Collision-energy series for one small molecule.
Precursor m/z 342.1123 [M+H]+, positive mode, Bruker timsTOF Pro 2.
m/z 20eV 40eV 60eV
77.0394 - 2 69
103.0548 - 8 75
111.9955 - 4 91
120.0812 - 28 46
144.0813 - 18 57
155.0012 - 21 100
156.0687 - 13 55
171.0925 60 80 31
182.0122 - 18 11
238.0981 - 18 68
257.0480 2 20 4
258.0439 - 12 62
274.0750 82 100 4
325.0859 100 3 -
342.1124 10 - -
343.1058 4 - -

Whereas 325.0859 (C17H14ClN4O+) is the most intense fragment under gentle conditions, 155.0012 (C6H4ClN2O+) prevails under harsh ones.
{"fragments": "325.0859 C17H14ClN4O+; 274.0750 C14H13ClN3O+; 258.0439 C13H9ClN3O+; 257.0480 C14H10ClN2O+; 238.0981 C14H12N3O+; 182.0122 C7H5ClN3O+; 171.0925 C11H11N2+; 156.0687 C10H8N2+", "formula": "C17H16ClN5O", "smiles": "NC(=O)c1cnc(NCc2cccc(Cn3cccn3)c2)c(Cl)c1"}
